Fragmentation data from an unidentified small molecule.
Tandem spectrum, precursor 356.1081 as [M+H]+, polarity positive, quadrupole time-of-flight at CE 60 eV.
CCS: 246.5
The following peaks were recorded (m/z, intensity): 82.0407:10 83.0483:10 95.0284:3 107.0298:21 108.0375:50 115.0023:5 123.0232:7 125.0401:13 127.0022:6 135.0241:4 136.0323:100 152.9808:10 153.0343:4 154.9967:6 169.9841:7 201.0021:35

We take [M+H]+, so the intact neutral weighs 356.1081 - 1.0073 = 355.1008 Da.
95 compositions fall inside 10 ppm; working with C15H18FN3O4S (+1.7 ppm; RDBE 8).
With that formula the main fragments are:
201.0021 C8H6FO3S+, loss of C7H13N3O
154.9967 C7H4FOS+, loss of C8H15N3O3
152.9808 C7H2FOS+, loss of C8H17N3O3
135.0241 C8H4FO+, loss of C7H15N3O3S
125.0401 C7H6FO+, loss of C8H13N3O3S
108.0375 C7H5F+, loss of C8H14N3O4S
107.0298 C7H4F+, loss of C8H15N3O4S
Annotated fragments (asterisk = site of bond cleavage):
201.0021 *C(=O)c1cc(F)c(C)c(S(*)(=O)=O)c1
135.0241 *C(=O)c1cc(*)c(C)c(F)c1
108.0375 *c1cc(*)c(C)c(F)c1
107.0298 *c1cc(*)c(C)c(F)c1
The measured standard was 3-[(1-tert-butyl-1H-pyrazol-4-yl)sulfamoyl]-5-fluoro-4-methylbenzoic acid (C15H18FN3O4S), SMILES Cc1c(F)cc(C(=O)O)cc1S(=O)(=O)Nc1cnn(C(C)(C)C)c1.
